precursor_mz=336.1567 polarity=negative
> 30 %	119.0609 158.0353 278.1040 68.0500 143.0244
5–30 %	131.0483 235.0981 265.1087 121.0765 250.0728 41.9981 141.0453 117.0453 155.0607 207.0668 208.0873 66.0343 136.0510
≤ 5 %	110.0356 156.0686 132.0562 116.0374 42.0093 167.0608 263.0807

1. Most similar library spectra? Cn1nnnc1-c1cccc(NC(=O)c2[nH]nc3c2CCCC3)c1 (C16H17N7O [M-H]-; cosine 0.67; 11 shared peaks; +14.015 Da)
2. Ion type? [M-H]-
3. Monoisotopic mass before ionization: 337.1651
4. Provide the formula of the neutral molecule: C17H19N7O
5. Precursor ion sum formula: C17H18N7O-
6. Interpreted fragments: 131.0483 C7H5N3-, 121.0765 C7H9N2-, 119.0609 C7H7N2-, 117.0453 C7H5N2-, 41.9981 CNO-
7. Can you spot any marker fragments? 41.9981 = cyanate
8. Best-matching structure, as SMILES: CCn1nnnc1-c1cccc(NC(=O)c2cnc3n2CCCC3)c1
9. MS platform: Orbitrap ID-X
10. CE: NCE 60
